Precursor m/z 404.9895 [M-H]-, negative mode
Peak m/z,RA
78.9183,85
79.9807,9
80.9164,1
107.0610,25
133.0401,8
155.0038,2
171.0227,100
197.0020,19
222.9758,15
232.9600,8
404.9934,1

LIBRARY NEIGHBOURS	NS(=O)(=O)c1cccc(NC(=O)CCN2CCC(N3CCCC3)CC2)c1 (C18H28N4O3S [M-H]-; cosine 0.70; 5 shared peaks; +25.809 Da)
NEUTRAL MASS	405.9987
FORMULA	C17H15BrN2O3S
PRECURSOR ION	C17H14BrN2O3S-
FRAGMENTS	222.9758 C10H8BrO-; 197.0020 C7H5N2O3S-; 171.0227 C6H7N2O2S-; 79.9807 H2NO2S-; 78.9183 Br-
SMILES	NS(=O)(=O)c1cccc(NC(=O)C2C3Cc4c(Br)cccc4C32)c1
INSTRUMENT	Orbitrap ID-X
COLLISION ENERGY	45% (normalized)
